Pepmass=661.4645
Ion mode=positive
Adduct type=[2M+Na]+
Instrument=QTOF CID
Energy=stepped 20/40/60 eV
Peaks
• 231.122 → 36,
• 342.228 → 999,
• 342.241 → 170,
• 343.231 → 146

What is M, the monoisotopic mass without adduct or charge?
319.2372
Assigned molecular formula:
C17H29N5O
Proposed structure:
CCN1CCCCC1C(=O)NCCc1nnc2n1CCCCC2
